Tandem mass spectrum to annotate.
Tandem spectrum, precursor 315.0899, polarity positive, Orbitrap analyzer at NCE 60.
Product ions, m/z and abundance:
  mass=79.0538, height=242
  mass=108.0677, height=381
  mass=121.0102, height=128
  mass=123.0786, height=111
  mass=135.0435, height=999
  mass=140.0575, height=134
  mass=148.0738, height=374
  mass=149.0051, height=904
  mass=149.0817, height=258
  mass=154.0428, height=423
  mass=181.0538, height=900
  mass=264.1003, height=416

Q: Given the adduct [M+H]+, what is the neutral mass? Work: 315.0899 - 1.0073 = 314.0826 Da.
5 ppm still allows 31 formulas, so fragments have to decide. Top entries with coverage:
C12H12F2N4O4 -0.1 ppm, 80%
C10H15ClN8S -0.9 ppm, 79%
C7H13ClF2N8O2 +2.6 ppm, 76%
C15H14N4O2S -3.6 ppm, 100%
C7H16ClFN8OS -4.5 ppm, 76%
Best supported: C15H14N4O2S, mass error -3.6 ppm, RDBE 11.
How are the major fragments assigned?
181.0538 C7H9N4S+, loss of C8H6O2
149.0817 C7H9N4+, loss of C8H6O2S
149.0051 C8H5OS+, loss of C7H10N4O
148.0738 C7H8N4+, loss of C8H7O2S
135.0435 C8H7O2+, loss of C7H8N4S
121.0102 C7H5S+, loss of C8H10N4O2
79.0538 C6H7+, loss of C9H8N4O2S
Rough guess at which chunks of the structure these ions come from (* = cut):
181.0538 *Sc1nc2nc(C)cc(C)n2n1
149.0817 *c1nc2nc(C)cc(C)n2n1
149.0051 *SCc1ccccc1C(*)=O
148.0738 *c1nc2nc(C)cc(C)n2n1
Compound: n12nc(SCc3ccccc3C(=O)O)nc1nc(C)cc2C; Formula: C15H14N4O2S
